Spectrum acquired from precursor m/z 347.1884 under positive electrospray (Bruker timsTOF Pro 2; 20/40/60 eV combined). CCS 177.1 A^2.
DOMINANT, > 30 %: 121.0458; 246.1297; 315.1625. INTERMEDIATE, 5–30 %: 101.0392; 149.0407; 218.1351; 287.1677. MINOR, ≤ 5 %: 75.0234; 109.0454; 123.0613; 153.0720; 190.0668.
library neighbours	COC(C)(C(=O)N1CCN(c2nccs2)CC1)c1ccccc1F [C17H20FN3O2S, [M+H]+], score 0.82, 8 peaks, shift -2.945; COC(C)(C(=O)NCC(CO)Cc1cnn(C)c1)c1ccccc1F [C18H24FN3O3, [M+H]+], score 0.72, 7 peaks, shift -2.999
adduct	[M+H]+
candidate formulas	C17H30O5S (-0.8 ppm), C18H23FN4O2 (+1.8 ppm), C18H26N4OS (-4.6 ppm), C21H30S2 (+6.4 ppm), C12H28ClFN4O4 (+8.1 ppm); 46 CHNOPSFCl formulas within 10 ppm
formula	C18H23FN4O2
precursor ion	C18H24FN4O2+
fragments	315.1625 C17H20FN4O+; 287.1677 C16H20FN4+; 246.1297 C15H17FNO+; 218.1351 C14H17FN+; 153.0720 C9H10FO+; 149.0407 C9H6FO+; 121.0458 C8H6F+
smiles	COC(C)(C(=O)N1CCCC(Cn2cncn2)C1)c1ccccc1F
